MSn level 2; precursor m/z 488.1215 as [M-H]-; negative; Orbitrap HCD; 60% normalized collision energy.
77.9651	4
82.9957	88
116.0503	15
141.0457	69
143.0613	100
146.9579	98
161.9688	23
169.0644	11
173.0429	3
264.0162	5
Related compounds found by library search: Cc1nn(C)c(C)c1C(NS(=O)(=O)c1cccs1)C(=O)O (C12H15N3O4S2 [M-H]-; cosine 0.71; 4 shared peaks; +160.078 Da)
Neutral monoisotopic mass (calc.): 489.1293
Elemental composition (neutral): C25H23N5O2S2
Major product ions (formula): 264.0162 C12H10NO2S2-; 169.0644 C10H7N3-; 161.9688 C4H4NO2S2-; 146.9579 C4H3O2S2-; 143.0613 C9H7N2-; 141.0457 C9H5N2-; 116.0503 C8H6N-; 82.9957 C4H3S-
Which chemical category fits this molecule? 1,4-benzodiazepines
Identify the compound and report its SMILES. C(c1ccccc1)C1CN(Cc2cnc[nH]2)c2ccc(C#N)cc2CN1S(=O)(=O)c1cccs1
